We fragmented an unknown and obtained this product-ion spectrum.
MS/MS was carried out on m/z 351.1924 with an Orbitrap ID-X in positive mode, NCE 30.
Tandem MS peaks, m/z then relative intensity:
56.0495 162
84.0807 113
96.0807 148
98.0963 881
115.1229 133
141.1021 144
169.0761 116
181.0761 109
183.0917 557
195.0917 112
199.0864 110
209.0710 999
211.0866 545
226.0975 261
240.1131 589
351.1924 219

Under [M+H]+, neutral M equals 351.1924 - 1.0073 = 350.1851 Da.
5 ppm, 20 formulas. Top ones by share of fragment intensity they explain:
C11H23F5N6O -0.6 ppm, 63%
C19H22N6O -1.1 ppm, 100%
C11H24ClFN10 -1.9 ppm, 90%
Alternative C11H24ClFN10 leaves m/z 141.1021 unexplained; C19H22N6O annotates it as C7H13N2O+.
The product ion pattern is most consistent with C19H22N6O (mass error -1.1 ppm, RDBE 12).
Main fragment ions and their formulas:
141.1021 C7H13N2O+, loss of C12H10N4
115.1229 C6H15N2+, loss of C13H8N4O
98.0963 C6H12N+, loss of C13H11N5O
96.0807 C6H10N+, loss of C13H13N5O
84.0807 C5H10N+, loss of C14H13N5O
56.0495 C3H6N+, loss of C16H17N5O
Annotation: Cc1c(C(=O)N2CCC(C)(CN)C2)nnn1-c1ccc2ncccc2c1, C19H22N6O
